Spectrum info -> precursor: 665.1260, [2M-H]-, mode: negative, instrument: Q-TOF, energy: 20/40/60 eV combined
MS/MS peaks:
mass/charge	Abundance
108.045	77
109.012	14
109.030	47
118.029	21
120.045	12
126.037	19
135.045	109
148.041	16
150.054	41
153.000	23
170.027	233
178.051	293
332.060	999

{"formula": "C16H15NO5S", "rdbe": "10", "groups": "carboxylic acid, amide, benzene ring, thiophene", "smiles": "O=C(O)CC(NC(=O)C1COc2ccccc2O1)c1cccs1", "name": "3-[(2,3-dihydro-1,4-benzodioxin-2-yl)formamido]-3-(thiophen-2-yl)propanoic acid"}
